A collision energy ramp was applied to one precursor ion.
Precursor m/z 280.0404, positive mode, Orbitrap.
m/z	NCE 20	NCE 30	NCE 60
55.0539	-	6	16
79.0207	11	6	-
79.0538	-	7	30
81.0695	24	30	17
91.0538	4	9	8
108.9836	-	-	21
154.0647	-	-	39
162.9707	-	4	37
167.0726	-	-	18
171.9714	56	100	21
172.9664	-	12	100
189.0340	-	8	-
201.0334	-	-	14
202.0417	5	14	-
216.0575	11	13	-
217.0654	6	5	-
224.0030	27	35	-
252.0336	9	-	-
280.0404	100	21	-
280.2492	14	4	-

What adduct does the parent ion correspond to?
[M+H-H2O]+
Write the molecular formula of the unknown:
C13H13Cl2N3O
Proposed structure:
OC1(Cc2cn(-c3ccc(Cl)c(Cl)c3)nn2)CCC1
